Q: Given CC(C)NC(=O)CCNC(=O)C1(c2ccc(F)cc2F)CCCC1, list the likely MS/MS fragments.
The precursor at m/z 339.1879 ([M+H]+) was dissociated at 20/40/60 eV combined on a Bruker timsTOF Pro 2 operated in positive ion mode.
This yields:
strong (>30%): 127.0362 [C7H5F2+] 181.0831 [C11H11F2+] 280.1148 [C15H16F2NO2+]
medium (5-30%): 339.1883 [C18H25F2N2O2+]
weak (<5%): 114.0921 [C6H12NO+]
